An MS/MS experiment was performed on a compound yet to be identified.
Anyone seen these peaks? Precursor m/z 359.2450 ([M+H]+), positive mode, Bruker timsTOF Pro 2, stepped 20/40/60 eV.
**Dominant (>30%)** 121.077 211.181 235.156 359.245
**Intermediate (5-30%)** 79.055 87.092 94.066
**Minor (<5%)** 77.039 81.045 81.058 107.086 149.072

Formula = C20H30N4O2
Smiles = O=C(CCC1CCCC1)N1CCN(C(=O)C2CCc3[nH]ncc3C2)CC1
Name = 3-cyclopentyl-1-[4-(4,5,6,7-tetrahydro-1H-indazole-5-carbonyl)piperazin-1-yl]propan-1-one
